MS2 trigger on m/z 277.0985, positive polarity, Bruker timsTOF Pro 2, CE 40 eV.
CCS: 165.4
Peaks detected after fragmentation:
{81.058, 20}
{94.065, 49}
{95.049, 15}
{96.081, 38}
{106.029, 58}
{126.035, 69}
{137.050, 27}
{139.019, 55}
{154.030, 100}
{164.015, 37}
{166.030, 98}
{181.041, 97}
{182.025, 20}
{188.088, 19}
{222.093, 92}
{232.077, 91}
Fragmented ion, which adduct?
[M+H]+
Which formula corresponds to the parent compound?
C14H13FN2O3
Structure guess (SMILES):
N#CC1(C(=O)Nc2ccc(C(=O)O)cc2F)CCCC1
Give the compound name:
4-(1-cyanocyclopentaneamido)-3-fluorobenzoic acid
